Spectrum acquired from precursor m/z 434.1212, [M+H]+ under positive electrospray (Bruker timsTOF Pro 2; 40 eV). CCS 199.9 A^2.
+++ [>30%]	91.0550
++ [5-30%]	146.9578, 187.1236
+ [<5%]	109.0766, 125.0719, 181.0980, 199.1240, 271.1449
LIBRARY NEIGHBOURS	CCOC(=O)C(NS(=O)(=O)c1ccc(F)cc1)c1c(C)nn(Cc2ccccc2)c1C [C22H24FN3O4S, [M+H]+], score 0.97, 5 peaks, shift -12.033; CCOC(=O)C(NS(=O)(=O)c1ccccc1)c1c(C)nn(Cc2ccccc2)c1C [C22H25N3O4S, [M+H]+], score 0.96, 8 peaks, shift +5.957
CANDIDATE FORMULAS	C12H22ClF6N5OS (+0.3 ppm), C20H23N3O4S2 (+2.1 ppm), C10H24ClF3N5O6P (+7.9 ppm), C14H26ClFN3O7P (-9.6 ppm); 227 CHNOPSFCl formulas within 10 ppm
FORMULA	C20H23N3O4S2
SMILES	CCOC(=O)C(NS(=O)(=O)c1cccs1)c1c(C)nn(Cc2ccccc2)c1C
